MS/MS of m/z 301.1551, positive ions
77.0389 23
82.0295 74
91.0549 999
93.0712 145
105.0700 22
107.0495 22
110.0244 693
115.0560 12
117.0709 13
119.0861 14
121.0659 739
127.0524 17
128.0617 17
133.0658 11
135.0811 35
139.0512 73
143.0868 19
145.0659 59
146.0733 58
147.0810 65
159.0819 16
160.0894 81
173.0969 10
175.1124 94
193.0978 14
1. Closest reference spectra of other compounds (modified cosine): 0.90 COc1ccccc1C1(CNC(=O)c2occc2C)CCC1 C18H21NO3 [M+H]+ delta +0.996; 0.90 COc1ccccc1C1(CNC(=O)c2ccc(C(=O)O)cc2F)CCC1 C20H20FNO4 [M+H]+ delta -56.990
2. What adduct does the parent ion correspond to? [M+H]+
3. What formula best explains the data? C17H20N2O3
4. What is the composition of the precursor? C17H21N2O3+
5. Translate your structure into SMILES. COc1ccccc1CC1CCCN1C(=O)c1cc(C)no1
6. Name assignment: 5-{2-[(2-methoxyphenyl)methyl]pyrrolidine-1-carbonyl}-3-methyl-1,2-oxazole
7. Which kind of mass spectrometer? Bruker timsTOF Pro 2
8. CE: 40 eV
9. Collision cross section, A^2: 162.7
